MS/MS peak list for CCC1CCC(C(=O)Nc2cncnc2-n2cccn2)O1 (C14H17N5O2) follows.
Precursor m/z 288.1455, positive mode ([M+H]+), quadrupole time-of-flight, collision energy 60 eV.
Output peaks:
69.045 / 19
77.039 / 12
79.055 / 53
80.050 / 9
81.045 / 22
81.070 / 76
94.041 / 23
95.048 / 29
105.046 / 8
108.057 / 74
121.052 / 30
122.059 / 12
134.059 / 8
135.067 / 100
145.051 / 9
162.078 / 31
CCS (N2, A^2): 165.4
